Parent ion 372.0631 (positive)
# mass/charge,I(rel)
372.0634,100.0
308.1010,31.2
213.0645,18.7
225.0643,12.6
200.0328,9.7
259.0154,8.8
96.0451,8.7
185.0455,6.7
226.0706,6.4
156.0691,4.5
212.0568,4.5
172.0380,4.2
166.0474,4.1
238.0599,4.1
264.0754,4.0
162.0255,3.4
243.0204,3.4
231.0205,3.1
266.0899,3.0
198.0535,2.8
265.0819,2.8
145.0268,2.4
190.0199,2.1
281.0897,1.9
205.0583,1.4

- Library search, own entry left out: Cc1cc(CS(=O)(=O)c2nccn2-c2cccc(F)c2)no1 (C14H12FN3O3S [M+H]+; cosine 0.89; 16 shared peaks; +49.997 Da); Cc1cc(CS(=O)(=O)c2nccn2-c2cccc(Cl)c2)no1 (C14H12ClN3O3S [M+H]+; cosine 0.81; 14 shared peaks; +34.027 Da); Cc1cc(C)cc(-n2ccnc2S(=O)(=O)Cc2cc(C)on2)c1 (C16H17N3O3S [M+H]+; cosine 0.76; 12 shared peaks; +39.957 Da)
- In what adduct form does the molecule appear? [M+H]+
- Give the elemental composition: C15H12F3N3O3S
- Double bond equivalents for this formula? 10
- Annotation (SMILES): FC(F)(F)c1ccc(-n2ccnc2S(=O)(=O)Cc2cc(C)on2)cc1
- Which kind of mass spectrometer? Bruker timsTOF Pro 2
- Energy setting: stepped 20/40/60 eV
- Collision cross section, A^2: 177.0
